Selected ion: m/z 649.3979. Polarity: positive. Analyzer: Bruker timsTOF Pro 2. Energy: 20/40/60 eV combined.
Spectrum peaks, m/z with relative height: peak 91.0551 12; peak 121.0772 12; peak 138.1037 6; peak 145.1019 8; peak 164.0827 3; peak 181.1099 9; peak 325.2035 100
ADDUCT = [2M+H]+
DIAGNOSTIC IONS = 91.0551 = benzyl/tropylium
FORMULA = C19H24N4O
GROUPS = urea, benzene ring, pyrazole
SMILES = O=C(NC1CCc2[nH]ncc2C1)NC(c1ccccc1)C1CCC1
